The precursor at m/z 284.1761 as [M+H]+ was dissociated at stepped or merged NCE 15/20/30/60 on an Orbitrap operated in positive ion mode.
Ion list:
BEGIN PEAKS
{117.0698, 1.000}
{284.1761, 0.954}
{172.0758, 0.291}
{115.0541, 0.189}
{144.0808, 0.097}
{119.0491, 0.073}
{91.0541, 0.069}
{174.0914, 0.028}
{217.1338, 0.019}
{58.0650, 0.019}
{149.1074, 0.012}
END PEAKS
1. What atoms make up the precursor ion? C17H22N3O+
2. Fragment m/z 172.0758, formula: C11H10NO+
3. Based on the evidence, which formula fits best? C17H21N3O
4. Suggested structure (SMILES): Cc1ccc(-c2nc(CN3CC4CNCC4C3)co2)cc1
